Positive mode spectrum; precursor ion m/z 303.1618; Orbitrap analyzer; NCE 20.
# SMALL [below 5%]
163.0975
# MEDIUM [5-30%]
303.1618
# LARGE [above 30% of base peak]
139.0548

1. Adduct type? [M+H]+
2. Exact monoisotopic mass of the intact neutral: 302.1543
3. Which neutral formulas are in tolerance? C8H21ClF2N8 (-0.2 ppm), C16H19FN4O (+0.8 ppm), C18H23ClN2 (-1.5 ppm), C8H23FN6O3S (+2.9 ppm), C14H24FN2O2P (-4.7 ppm); 10 CHNOPSFCl formulas within 5 ppm
4. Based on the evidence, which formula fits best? C16H19FN4O
5. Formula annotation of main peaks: 163.0975 C8H11N4+, 139.0548 C8H8FO+
6. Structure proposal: COc1ccc(CN2CCN(c3ncccn3)CC2)cc1F
7. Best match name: 2-{4-[(3-fluoro-4-methoxyphenyl)methyl]piperazin-1-yl}pyrimidine
